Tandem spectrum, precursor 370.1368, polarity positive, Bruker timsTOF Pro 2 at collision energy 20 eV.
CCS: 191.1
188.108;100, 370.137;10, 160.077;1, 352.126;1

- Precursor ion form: [M+H]+
- Determine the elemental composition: C20H17F2N3O2
- From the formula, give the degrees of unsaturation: 13
- Identify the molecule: 1'-{[3-(3,4-difluorophenyl)-1,2,4-oxadiazol-5-yl]methyl}-3H-spiro[2-benzofuran-1,3'-pyrrolidine]
- Best-matching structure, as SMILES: c1(CN2CCC3(C2)OCc2ccccc23)nc(-c2ccc(F)c(F)c2)no1
